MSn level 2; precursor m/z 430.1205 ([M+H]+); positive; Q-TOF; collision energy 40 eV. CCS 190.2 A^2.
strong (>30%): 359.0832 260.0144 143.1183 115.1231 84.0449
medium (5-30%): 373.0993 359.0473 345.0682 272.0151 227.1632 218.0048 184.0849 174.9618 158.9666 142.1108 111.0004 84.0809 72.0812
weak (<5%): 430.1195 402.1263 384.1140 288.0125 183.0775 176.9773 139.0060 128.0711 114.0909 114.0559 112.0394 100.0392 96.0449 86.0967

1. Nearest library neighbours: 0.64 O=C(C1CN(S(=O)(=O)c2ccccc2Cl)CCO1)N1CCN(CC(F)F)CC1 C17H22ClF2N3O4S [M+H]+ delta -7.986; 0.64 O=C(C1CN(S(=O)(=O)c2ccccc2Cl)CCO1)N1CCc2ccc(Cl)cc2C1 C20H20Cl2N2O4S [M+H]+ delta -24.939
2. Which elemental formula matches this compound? C18H24ClN3O5S
3. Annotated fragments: 359.0832 C15H20ClN2O4S+, 260.0144 C10H11ClNO3S+, 143.1183 C7H15N2O+, 115.1231 C6H15N2+, 84.0449 C4H6NO+
4. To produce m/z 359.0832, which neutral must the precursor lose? C3H5NO
5. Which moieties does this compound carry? amide, lactam, sulfonamide, benzene ring, morpholine, aryl chloride
6. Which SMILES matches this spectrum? CCN1CCCN(C(=O)C2CN(S(=O)(=O)c3ccccc3Cl)CCO2)CC1=O
